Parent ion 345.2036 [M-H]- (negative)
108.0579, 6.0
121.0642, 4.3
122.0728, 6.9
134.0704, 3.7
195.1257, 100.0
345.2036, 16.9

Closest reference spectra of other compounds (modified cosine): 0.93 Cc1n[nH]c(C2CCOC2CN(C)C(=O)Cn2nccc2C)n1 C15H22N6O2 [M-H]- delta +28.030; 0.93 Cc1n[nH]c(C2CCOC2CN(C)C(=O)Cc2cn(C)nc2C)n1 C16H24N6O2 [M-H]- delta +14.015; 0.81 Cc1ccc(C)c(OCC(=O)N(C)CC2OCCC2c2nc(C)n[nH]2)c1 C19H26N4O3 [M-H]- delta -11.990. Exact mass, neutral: 346.2117. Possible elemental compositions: C12H27ClN10 (0.0 ppm), C17H26N6O2 (-2.4 ppm), C19H32ClFO2 (+9.8 ppm); 28 CHNOPSFCl formulas within 10 ppm. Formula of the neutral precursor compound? C17H26N6O2. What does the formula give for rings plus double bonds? 8. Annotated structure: Cc1n[nH]c(C2CCOC2CN(C)C(=O)Cc2c(C)nn(C)c2C)n1. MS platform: Bruker timsTOF Pro 2. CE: 20/40/60 eV combined. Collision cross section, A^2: 191.8.
